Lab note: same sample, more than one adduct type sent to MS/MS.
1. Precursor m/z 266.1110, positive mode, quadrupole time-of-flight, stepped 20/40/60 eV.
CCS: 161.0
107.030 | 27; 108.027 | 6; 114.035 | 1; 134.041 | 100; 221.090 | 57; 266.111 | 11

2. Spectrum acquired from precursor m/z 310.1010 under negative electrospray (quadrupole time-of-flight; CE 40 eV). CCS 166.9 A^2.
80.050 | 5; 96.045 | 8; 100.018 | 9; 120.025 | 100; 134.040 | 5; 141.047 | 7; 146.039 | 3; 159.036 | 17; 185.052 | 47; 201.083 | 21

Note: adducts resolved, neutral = 265.1037 from 266.1110 as [M+H]+, 265.1028 from 310.1010 as [M+HCOO]-.
Q: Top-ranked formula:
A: C13H13F2N3O
Q: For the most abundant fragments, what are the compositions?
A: from the [M+H]+ precursor, 221.090 C12H11F2N2+
Q: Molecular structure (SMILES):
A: C(#N)c1cc(CN2CC(F)CC2C(N)=O)ccc1F
